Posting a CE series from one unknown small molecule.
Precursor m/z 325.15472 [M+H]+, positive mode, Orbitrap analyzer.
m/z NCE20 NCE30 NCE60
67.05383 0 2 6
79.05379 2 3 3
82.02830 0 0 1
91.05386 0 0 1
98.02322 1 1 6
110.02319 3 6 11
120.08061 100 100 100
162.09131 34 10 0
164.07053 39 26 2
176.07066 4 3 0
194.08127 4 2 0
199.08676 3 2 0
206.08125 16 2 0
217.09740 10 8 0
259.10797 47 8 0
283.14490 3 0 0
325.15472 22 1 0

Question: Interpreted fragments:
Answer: 259.10797 C14H15N2O3+; 164.07053 C9H10NO2+; 162.09131 C10H12NO+; 120.08061 C8H10N+; 110.02319 C5H4NO2+
Question: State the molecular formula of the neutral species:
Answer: C19H20N2O3
Question: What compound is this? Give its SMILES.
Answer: N1(CN(C(C)=O)c2ccc(C)cc2)C(=O)C2C3C=CC(C3)C2C1=O
